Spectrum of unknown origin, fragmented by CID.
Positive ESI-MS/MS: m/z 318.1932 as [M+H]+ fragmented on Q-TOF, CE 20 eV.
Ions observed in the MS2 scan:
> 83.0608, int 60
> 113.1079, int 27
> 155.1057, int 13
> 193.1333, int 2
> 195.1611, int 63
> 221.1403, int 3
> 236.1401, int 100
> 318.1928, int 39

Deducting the [M+H]+ adduct from the precursor gives 318.1932 - 1.0073 = 317.1859 Da.
formula_candidates=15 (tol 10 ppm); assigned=C16H23N5O2; error=+2.4 ppm; rdbe=8
Reading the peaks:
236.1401 C12H18N3O2+, loss of C4H6N2
221.1403 C11H17N4O+, loss of C5H7NO
195.1611 C10H19N4+, loss of C6H5NO2
113.1079 C6H13N2+, loss of C10H11N3O2
83.0608 C4H7N2+, loss of C12H17N3O2
Portions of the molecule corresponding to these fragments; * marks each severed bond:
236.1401 *C1CN(C(=O)NCc2ccoc2)CCN1CC
221.1403 *C(=O)N1CCN(CC)C(c2nccn2C)C1
195.1611 *N1CCN(CC)C(c2nccn2C)C1
113.1079 *C1CN(*)CCN1CC
Our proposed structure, CCN1CCN(C(=O)NCc2ccoc2)CC1c1nccn1C, matches the formula C16H23N5O2.
